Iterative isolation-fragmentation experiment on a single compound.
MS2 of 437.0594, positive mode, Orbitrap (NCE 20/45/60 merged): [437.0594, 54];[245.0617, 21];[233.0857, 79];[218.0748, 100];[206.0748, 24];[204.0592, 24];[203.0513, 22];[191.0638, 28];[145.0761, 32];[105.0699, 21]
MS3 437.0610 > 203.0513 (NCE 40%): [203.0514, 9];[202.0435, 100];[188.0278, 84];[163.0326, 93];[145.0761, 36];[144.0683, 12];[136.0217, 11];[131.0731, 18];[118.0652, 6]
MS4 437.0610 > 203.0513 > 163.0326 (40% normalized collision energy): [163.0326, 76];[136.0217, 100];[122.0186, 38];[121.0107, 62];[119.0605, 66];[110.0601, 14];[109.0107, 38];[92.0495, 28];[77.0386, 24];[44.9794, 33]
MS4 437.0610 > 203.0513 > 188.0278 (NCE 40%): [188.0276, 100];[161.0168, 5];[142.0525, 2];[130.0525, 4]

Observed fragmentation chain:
C19H19Cl2N4O2S+ -(C9H10Cl2NO2)-> C10H9N3S+ -(C2H2N)-> C8H7N2S+
C19H19Cl2N4O2S+ -(C9H10Cl2NO2)-> C10H9N3S+ -(CH3)-> C9H6N3S+
Adduct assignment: [M+H]+
Deduce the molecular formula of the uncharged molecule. C19H18Cl2N4O2S
Assigned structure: c1cc(OCC(=O)NCc2nnc(SC)n2-c2cccc(C)c2)c(Cl)cc1Cl
